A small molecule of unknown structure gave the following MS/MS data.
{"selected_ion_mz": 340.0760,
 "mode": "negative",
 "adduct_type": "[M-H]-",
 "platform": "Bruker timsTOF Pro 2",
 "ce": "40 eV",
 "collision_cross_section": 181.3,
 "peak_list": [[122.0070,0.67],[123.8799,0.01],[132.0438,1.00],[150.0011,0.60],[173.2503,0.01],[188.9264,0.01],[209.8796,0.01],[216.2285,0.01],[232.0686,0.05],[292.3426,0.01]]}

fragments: 150.0011 C7H4NOS-; 132.0438 C8H6NO-; 122.0070 C6H4NS-
formula: C17H15N3O3S
rdbe: 12
smiles: CNC(=O)Cc1ccccc1NC(=O)c1ncoc1-c1cccs1
name: N-{2-[(methylcarbamoyl)methyl]phenyl}-5-(thiophen-2-yl)-1,3-oxazole-4-carboxamide
